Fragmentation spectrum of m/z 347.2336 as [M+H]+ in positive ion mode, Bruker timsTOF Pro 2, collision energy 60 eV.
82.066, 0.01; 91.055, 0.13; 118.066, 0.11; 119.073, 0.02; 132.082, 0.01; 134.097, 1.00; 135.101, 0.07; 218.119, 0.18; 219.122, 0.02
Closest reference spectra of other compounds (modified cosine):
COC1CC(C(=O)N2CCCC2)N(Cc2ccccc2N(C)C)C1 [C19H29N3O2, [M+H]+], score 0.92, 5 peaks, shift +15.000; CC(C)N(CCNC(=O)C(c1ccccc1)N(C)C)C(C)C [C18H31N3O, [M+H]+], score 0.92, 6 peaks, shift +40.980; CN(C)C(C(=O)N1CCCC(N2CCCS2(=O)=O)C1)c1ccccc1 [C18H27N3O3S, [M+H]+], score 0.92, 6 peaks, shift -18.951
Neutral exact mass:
346.2256
Chemical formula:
C20H30N2O3
Key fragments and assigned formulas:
218.119 C13H16NO2+, 134.097 C9H12N+, 91.055 C7H7+
Assign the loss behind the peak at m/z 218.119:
C7H15NO
Which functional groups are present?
ester; amide; tertiary amine; benzene ring; piperidine
Annotated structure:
CN(C)C(C(=O)N1CCC(C(=O)OC(C)(C)C)CC1)c1ccccc1
